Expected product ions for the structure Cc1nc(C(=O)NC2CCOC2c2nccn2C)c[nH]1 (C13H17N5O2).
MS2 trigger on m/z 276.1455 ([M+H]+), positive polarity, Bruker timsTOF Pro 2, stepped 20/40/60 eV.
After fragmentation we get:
|m/z|intensidade|atribuição|
|:---|:---|:---|
|81.0453|12|C4H5N2+|
|83.0608|9|C4H7N2+|
|109.0402|69|C5H5N2O+|
|123.0923|19|C7H11N2+|
|138.1030|17|C7H12N3+|
|150.1032|49|C8H12N3+|
|151.0871|30|C8H11N2O+|
|168.1136|23|C8H14N3O+|
|176.0823|10|C9H10N3O+|
|194.0933|11|C9H12N3O2+|
|258.1356|25|C13H16N5O+|
|276.1461|100|C13H18N5O2+|
Ion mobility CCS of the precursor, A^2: 163.5
